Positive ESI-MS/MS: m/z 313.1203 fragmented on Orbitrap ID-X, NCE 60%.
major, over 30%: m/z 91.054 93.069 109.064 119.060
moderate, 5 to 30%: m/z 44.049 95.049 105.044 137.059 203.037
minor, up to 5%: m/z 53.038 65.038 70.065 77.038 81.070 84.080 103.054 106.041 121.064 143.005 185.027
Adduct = [M+H]+
Candidate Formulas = C9H21ClN6O2S (-1.6 ppm), C18H12N6 (+2.2 ppm), C11H22Cl2N4O2 (+3.3 ppm), C14H20N2O4S (-4.3 ppm); 26 CHNOPSFCl formulas within 5 ppm
Formula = C14H20N2O4S
Fragments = 109.064 C7H9O+; 93.069 C7H9+; 91.054 C7H7+
Name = N-cyclopropyl-2-[[(2-methoxy-5-methylphenyl)sulfonyl](methyl)amino]acetamide
Smiles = COc1ccc(C)cc1S(=O)(=O)N(C)CC(=O)NC1CC1
